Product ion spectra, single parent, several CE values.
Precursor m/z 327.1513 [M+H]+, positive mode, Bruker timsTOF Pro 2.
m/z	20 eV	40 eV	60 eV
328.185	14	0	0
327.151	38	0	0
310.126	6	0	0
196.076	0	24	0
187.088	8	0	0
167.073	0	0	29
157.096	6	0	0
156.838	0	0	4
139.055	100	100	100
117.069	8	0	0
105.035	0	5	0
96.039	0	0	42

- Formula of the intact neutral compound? C19H19FN2O2
- Connectivity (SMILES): COc1ccc(CN2CCC3(C2)C(=O)Nc2ccccc23)cc1F
- Compound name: 1'-[(3-fluoro-4-methoxyphenyl)methyl]-1,2-dihydrospiro[indole-3,3'-pyrrolidin]-2-one
